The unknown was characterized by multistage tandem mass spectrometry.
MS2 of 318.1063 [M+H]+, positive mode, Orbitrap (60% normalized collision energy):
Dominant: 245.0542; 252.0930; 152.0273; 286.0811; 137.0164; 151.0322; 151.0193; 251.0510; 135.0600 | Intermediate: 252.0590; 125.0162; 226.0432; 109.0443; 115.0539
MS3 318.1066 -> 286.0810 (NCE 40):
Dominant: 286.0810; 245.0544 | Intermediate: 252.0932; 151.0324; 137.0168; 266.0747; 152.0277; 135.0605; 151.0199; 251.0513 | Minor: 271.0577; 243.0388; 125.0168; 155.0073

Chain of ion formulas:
C16H17FN3OS+ -(CH4O)-> C15H13FN3S+
1. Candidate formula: C16H16FN3OS
2. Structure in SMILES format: O(C)C(C)(CNc1nc2cnccc2s1)c1ccccc1F
